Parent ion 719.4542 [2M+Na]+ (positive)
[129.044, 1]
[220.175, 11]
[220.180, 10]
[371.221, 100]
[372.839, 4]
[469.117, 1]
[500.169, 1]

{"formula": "C19H29FN4O", "smiles": "CN1CCN(CC2CCN(C(=O)NCc3cccc(F)c3)CC2)CC1", "instrument": "Bruker timsTOF Pro 2", "collision_energy": "60 eV", "ccs": "279.1"}
